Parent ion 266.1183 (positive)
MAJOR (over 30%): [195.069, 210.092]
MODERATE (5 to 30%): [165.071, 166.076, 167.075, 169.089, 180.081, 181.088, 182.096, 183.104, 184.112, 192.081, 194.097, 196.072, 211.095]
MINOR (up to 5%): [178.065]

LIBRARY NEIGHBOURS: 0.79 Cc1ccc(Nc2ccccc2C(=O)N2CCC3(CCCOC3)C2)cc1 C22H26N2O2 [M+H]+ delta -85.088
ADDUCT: [M+H-CH3OH]+
NEUTRAL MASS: 297.1365
CANDIDATE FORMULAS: C11H19N7OS (+0.2 ppm), C18H19NO3 (+2.5 ppm), C16H21F2NS (+3.2 ppm), C13H20ClN5O (+5.4 ppm), C11H24FN3OS2 (+9.3 ppm); 26 CHNOPSFCl formulas within 10 ppm
FORMULA: C18H19NO3
PRECURSOR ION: C17H16NO2+
NAME: methyl 3-({[1,1'-biphenyl]-2-yl}(methyl)carbamoyl)propanoate
SMILES: COC(=O)CCC(=O)N(C)c1ccccc1-c1ccccc1
INSTRUMENT: Bruker timsTOF Pro 2
COLLISION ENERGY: 40 eV
CCS: 156.0
